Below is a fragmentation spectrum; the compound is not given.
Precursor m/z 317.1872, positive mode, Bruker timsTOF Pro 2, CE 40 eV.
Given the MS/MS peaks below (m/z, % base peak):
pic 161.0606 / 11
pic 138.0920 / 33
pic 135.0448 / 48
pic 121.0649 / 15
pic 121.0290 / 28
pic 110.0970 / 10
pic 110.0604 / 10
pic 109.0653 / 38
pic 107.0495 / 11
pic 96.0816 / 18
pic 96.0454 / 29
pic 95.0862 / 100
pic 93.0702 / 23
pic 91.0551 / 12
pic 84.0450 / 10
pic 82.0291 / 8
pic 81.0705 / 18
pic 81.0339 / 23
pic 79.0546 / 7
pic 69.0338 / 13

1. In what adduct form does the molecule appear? [M+H]+
2. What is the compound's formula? C18H24N2O3
3. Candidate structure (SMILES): CC1(C)C2CN(C(=O)NCCC3COc4ccccc4O3)CC21
